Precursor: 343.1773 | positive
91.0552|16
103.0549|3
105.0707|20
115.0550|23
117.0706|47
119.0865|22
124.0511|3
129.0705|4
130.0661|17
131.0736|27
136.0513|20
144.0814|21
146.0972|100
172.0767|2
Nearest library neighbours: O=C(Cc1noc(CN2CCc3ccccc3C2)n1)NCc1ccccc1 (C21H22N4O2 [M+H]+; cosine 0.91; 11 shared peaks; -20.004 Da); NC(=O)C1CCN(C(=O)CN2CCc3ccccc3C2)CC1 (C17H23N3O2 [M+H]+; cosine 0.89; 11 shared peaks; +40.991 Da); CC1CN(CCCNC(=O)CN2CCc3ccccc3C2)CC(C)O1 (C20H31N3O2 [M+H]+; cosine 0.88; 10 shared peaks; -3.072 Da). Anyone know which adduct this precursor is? [M+H]+. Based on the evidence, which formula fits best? C18H22N4O3. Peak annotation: 146.0972 C10H12N+; 131.0736 C9H9N+; 117.0706 C9H9+. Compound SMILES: CCOC(=O)c1cnn(C)c1NC(=O)CN1CCc2ccccc2C1. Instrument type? Bruker timsTOF Pro 2. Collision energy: 60 eV. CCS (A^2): 181.9.
